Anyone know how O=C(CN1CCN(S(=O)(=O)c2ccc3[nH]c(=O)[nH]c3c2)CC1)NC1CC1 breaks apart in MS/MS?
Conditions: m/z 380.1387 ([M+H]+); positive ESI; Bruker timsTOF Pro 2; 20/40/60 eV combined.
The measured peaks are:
295.086 100
380.139 71
97.076 29
133.040 21
99.092 20
147.056 15
297.084 8
149.035 7
Ion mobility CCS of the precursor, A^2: 197.7
